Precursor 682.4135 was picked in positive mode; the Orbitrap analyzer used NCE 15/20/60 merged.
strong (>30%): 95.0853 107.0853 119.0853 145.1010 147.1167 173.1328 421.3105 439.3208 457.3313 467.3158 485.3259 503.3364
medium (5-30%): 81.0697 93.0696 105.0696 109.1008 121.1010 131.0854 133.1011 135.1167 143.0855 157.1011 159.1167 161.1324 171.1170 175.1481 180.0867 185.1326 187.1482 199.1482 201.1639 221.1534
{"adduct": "[M+NH4]+", "formula": "C36H56O11", "class": "Terpene glycosides", "smiles": "CC1CCC2(C(=O)OC3OC(CO)C(O)C(O)C3O)CCC3(C)C(=CCC4C5(C)CCC(O)C(C)(C(=O)O)C5CCC43C)C2C1(C)O", "name": "Ilexsaponin A1"}
